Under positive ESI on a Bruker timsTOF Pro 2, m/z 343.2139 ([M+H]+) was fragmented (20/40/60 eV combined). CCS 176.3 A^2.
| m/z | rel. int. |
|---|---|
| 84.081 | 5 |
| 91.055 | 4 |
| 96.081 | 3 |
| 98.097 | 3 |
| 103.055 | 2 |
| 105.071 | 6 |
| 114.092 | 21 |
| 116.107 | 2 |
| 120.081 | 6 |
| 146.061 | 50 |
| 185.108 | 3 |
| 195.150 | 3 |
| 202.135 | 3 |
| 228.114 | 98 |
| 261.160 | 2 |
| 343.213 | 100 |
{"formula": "C19H26N4O2", "smiles": "Cc1nccn1Cc1cccc(CNC(=O)N2CCCC2(C)CO)c1", "name": "2-(hydroxymethyl)-2-methyl-N-({3-[(2-methyl-1H-imidazol-1-yl)methyl]phenyl}methyl)pyrrolidine-1-carboxamide"}
